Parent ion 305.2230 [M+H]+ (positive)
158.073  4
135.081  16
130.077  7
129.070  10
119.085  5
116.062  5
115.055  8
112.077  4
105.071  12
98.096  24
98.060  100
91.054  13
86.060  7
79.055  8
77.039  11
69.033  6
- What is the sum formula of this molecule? C18H28N2O2
- Which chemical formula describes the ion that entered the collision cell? C18H29N2O2+
- What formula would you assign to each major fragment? 135.081 C9H11O+; 98.096 C6H12N+; 98.060 C5H8NO+
- SMILES: Cc1ccc(OCCCC(=O)N2CCC(N)CC2C)cc1C
- Which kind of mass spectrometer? Bruker timsTOF Pro 2
- Which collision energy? 60 eV
- Collision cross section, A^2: 182.1
